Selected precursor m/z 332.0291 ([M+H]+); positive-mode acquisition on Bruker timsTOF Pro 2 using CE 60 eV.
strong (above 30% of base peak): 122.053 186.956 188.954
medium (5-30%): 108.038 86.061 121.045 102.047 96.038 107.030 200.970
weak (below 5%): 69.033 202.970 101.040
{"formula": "C13H15BrFNO3", "smiles": "CC(CNC(=O)CCc1ccc(Br)cc1F)C(=O)O"}
